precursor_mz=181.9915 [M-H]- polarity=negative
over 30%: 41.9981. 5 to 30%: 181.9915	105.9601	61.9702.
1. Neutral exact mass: 182.9990
2. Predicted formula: C7H5NO3S
3. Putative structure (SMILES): O=C1NS(=O)(=O)c2ccccc21
4. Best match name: saccharin
5. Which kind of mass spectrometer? Orbitrap ID-X
6. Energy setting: NCE 45
